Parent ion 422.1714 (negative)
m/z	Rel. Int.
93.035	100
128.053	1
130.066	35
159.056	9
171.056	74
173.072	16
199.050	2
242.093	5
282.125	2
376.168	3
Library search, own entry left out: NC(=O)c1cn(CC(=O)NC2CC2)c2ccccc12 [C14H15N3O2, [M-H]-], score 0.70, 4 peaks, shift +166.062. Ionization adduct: [M+HCOO]-. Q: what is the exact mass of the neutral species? 377.1739. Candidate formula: C22H23N3O3. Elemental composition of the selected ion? C23H24N3O5-. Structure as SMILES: NC(=O)c1cn(CC(=O)NC2CC(COc3ccccc3)C2)c2ccccc12. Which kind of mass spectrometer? Bruker timsTOF Pro 2. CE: 40 eV. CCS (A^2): 201.2.
